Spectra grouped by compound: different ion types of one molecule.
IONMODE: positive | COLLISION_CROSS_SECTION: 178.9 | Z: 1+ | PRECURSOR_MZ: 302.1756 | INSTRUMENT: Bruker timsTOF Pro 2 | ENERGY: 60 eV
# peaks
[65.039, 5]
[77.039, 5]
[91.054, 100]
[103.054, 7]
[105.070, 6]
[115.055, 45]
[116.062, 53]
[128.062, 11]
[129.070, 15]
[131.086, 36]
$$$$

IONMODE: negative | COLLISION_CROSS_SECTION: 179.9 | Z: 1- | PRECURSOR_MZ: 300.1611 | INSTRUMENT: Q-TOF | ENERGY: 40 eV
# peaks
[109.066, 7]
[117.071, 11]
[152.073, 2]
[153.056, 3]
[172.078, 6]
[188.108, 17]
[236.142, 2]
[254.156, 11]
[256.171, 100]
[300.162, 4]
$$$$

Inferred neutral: 301.1683 from 302.1756 as [M+H]+; 301.1684 from 300.1611 as [M-H]-
- So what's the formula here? C18H23NO3
- Label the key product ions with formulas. from the [M-H]- precursor, 256.171 C17H22NO-; 254.156 C17H20NO-; 188.108 C12H14NO-; 117.071 C9H9-; 109.066 C7H9O-
- Propose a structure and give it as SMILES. O=C(O)C1CCCC(C(=O)NCc2ccc(C3CC3)cc2)C1
